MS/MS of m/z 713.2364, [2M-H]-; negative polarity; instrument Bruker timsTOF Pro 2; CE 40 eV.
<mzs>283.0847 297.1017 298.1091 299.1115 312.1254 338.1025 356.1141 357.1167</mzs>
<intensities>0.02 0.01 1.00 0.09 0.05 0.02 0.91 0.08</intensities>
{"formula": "C19H19NO6", "fragments": "356.1141 C19H18NO6-; 312.1254 C18H18NO4-; 298.1091 C17H16NO4-", "smiles": "COc1ccc(C(=O)NC2COc3ccccc3C2)cc1OCC(=O)O"}
